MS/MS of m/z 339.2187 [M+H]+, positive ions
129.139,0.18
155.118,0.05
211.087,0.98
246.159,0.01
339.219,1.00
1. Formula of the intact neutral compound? C20H26N4O
2. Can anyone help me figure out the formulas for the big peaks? 211.087 C13H11N2O+, 155.118 C8H15N2O+, 129.139 C7H17N2+
3. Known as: 2-[4-(propan-2-yl)piperazine-1-carbonyl]-N-[(pyridin-3-yl)methyl]aniline
4. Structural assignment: CC(C)N1CCN(C(=O)c2ccccc2NCc2cccnc2)CC1
5. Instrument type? Bruker timsTOF Pro 2
6. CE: 20 eV
7. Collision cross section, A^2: 174.7
